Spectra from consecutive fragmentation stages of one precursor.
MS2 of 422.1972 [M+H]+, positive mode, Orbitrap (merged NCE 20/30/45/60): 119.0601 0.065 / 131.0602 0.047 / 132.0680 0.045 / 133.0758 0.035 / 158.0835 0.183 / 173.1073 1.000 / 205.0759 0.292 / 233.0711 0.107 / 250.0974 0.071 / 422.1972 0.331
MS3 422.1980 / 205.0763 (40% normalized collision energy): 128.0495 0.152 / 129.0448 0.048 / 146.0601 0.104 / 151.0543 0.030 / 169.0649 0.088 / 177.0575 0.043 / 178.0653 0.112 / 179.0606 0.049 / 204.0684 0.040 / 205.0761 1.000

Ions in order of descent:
C26H24N5O+, minus C12H15N3O gives C14H9N2+
Best-fit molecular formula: C26H23N5O
Structural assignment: CC(C)C(NC(=O)c1cc(-c2cccnc2)nc2ccccc12)c1nc2ccccc2[nH]1
